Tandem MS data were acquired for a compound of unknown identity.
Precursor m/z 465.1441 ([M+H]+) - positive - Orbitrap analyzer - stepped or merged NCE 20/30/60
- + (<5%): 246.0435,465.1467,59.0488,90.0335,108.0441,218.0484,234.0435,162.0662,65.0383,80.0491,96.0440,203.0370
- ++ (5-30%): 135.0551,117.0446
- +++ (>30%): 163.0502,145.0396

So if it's [M+H]+, the molecule itself is 465.1441 - 1.0073 = 464.1368 Da.
Taking C23H21ClN6O3 from the 167 candidates at 5 ppm (+1.0 ppm error, RDBE 16).
What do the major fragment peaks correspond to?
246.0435 C12H9ClN3O+, loss of C11H13N3O2
163.0502 C8H7N2O2+, loss of C15H15ClN4O
145.0396 C8H5N2O+, loss of C15H17ClN4O2
135.0551 C7H7N2O+, loss of C16H15ClN4O2
117.0446 C7H5N2+, loss of C16H17ClN4O3
59.0488 C3H7O+, loss of C20H15ClN6O2
Assign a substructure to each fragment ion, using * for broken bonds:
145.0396 *C(=O)c1ncn2ccccc12
117.0446 *c1ncn2ccccc12
59.0488 *CCOC
Confirmed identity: THPP-1, C23H21ClN6O3, COCCOc1nc(-c2ccc(Cl)nc2)nc2c1CN(C(=O)c1ncn3ccccc13)CC2
